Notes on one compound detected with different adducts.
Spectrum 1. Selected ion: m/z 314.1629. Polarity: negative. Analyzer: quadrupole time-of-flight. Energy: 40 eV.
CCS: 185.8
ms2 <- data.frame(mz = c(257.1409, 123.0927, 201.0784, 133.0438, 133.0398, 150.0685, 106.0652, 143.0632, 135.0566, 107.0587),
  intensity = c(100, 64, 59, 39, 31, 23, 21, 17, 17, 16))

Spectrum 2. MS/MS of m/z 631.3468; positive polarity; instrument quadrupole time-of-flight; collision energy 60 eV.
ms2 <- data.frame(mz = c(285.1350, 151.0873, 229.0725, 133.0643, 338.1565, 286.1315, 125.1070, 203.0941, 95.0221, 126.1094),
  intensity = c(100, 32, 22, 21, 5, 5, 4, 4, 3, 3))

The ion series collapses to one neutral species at 315.1702 from 314.1629 as [M-H]-; 315.1698 from 631.3468 as [2M+H]+.
1. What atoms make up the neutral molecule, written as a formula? C16H21N5O2
2. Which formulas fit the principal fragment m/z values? from the [M-H]- precursor, 150.0685 C7H8N3O-, 135.0566 C7H7N2O-, 123.0927 C7H11N2-
3. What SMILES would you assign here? CNC(=O)Nc1ccc(NC(=O)c2cnn(CC(C)C)c2)cc1
